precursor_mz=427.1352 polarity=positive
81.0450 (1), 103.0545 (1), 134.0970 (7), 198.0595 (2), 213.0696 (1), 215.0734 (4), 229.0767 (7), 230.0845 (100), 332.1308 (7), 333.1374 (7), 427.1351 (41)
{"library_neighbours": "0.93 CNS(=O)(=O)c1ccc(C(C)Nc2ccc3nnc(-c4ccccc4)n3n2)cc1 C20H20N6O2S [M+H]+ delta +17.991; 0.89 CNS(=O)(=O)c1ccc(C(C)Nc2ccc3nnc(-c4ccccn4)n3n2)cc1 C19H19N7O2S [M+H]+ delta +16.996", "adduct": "[M+H]+", "candidate_formulas": "C20H19FN6O2S (+1.2 ppm), C24H21ClF2N2O (-7.3 ppm), C13H20F2N6O8 (-7.4 ppm), C19H26ClF3O3S (+8.4 ppm); 241 CHNOPSFCl formulas within 10 ppm", "formula": "C20H19FN6O2S", "fragments": "332.1308 C19H15FN5+, 230.0845 C11H9FN5+, 215.0734 C11H8FN4+", "smiles": "CNS(=O)(=O)c1ccc(C(C)Nc2ccc3nnc(-c4ccc(F)cc4)n3n2)cc1", "instrument": "Bruker timsTOF Pro 2", "collision_energy": "40 eV", "ccs": "194.9"}
